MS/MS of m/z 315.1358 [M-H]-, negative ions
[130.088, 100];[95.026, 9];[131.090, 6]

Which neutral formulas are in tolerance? C17H26ClFS (+0.9 ppm), C17H20N2O4 (+2.4 ppm), C15H25FN2S2 (-3.9 ppm); 46 CHNOPSFCl formulas within 10 ppm
What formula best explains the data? C17H20N2O4
Label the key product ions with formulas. 130.088 C6H12NO2-; 95.026 C4H3N2O-
Identify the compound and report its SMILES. c1ccc(-c2nc(CC(=O)NC(C)(CCC)C(=O)O)co2)cc1
Any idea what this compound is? 2-methyl-2-[2-(2-phenyl-1,3-oxazol-4-yl)acetamido]pentanoic acid
Instrument: Bruker timsTOF Pro 2
Which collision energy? 60 eV
Collision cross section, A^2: 185.5
